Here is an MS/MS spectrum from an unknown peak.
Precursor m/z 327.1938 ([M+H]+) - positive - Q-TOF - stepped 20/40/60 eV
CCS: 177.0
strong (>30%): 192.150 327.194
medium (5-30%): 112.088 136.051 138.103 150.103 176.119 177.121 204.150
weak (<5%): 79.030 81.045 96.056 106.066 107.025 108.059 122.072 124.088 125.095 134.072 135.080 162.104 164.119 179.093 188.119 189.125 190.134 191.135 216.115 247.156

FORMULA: C17H22N6O
SMILES: C1(C2CN(C(=O)c3cccnn3)CC2c2nc(C(C)C)n[nH]2)CC1
